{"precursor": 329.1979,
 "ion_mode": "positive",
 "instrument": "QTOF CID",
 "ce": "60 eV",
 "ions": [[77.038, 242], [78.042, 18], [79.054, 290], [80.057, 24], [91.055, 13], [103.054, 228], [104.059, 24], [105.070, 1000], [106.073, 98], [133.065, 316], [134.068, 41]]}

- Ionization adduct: [M+H]+
- Formula: C18H24N4O2
- Compound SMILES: Cc1ccc(C(=O)NC2CCCCC2n2cc(CO)nn2)c(C)c1
- Identify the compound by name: N-[(1S,2R)-2-[4-(hydroxymethyl)-1H-1,2,3-triazol-1-yl]cyclohexyl]-2,4-dimethylbenzamide
